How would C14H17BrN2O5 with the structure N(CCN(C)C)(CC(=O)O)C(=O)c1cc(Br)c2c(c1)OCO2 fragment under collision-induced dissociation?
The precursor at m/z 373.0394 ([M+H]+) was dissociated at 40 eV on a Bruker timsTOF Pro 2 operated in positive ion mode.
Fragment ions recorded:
mz,intensity
327.9821,999
226.9342,962
198.9395,100
